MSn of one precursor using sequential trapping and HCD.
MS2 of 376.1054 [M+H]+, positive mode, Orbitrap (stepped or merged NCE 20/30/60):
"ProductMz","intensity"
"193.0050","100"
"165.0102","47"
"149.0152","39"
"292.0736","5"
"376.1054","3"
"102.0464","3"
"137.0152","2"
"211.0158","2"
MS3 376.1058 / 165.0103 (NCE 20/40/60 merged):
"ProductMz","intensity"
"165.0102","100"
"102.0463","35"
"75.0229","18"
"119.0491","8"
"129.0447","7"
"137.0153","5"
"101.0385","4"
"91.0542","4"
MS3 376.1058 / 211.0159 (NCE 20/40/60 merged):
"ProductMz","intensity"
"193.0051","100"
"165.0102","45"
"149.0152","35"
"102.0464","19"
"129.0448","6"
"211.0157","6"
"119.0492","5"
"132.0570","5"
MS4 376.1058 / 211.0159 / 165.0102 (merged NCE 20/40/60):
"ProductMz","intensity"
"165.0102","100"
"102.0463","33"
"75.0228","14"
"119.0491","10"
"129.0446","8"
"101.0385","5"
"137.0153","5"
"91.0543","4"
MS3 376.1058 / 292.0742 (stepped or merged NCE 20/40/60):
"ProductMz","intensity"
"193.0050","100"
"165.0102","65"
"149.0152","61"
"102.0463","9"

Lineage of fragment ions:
C18H19ClN3O4+, minus C9H13N3O3 gives C9H6ClO+
C18H19ClN3O4+, minus C3H4N2O gives C15H15ClNO3+
Empirical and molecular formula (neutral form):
C18H18ClN3O4
Proposed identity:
2-[(2R,4R)-1-(6-chloro-2H-chromene-3-carbonyl)-4-methoxypyrrolidin-2-yl]-5-methyl-1,3,4-oxadiazole
Structure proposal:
COC1CC(c2nnc(C)o2)N(C(=O)C2=Cc3cc(Cl)ccc3OC2)C1
